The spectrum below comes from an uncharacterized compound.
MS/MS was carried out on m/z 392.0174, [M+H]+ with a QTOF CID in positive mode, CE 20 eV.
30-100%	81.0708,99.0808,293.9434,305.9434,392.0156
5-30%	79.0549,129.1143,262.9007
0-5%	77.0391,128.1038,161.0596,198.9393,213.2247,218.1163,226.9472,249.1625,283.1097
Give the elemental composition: C14H18BrNO5S
Identified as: 3-bromo-4-{methyl[(oxan-3-yl)methyl]sulfamoyl}benzoic acid
Structural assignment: CN(CC1CCCOC1)S(=O)(=O)c1ccc(C(=O)O)cc1Br
